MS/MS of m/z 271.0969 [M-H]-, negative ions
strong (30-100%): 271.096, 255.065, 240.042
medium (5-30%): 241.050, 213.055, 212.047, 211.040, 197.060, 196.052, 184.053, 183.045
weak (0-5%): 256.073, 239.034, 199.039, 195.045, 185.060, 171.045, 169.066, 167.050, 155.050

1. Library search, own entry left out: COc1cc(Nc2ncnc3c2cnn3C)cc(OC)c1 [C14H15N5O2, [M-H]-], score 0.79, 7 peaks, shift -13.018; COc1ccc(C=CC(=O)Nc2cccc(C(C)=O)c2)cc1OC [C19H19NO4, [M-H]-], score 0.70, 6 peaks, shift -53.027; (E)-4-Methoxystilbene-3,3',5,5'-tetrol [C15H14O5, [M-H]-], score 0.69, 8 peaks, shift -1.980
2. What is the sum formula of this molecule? C16H16O4
3. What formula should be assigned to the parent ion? C16H15O4-
4. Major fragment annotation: 255.065 C15H11O4-, 240.042 C14H8O4-, 212.047 C13H8O3-, 211.040 C13H7O3-, 197.060 C13H9O2-
5. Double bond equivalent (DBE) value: 9
6. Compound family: Stilbenes
7. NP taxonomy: Shikimates and Phenylpropanoids > Stilbenoids > Monomeric stilbenes
8. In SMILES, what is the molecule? O(C)c1cc(C=Cc2ccc(O)c(O)c2)cc(OC)c1
9. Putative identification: 3'-Hydroxypterostilbene
10. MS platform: Orbitrap ID-X, MSn scans merged into one pseudo-MS2
11. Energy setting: NCE 20/40/45/60 merged
